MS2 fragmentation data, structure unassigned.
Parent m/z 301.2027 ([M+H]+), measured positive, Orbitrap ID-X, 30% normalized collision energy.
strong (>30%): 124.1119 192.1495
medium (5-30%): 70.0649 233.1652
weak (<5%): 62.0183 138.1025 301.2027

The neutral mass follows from [M+H]+ as 301.2027 - 1.0073 = 300.1954 Da.
Neutral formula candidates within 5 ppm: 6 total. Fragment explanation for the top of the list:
C9H26ClFN8 +0.4 ppm, 60%
C17H24N4O +1.4 ppm, 99%
C14H25FN4O2 -2.4 ppm, 95%
C15H29N2O2P -4.1 ppm, 34%
C16H29ClN2O -4.7 ppm, 34%
Fragments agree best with C17H24N4O, which has 8 rings plus double bonds and a +1.4 ppm error.
Main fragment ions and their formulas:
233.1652 C14H21N2O+, loss of C3H4N2
192.1495 C11H18N3+, loss of C6H7NO
124.1119 C8H14N+, loss of C9H11N3O
70.0649 C4H8N+, loss of C13H17N3O
For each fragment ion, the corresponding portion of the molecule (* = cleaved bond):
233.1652 *CCN1CCCC(COc2cccc(C)n2)C1
192.1495 *CC1CCCN(CCn2cccn2)C1
124.1119 *CCN1CCCC(C*)C1
Record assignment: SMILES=Cc1cccc(OCC2CCCN(CCn3cccn3)C2)n1; formula=C17H24N4O
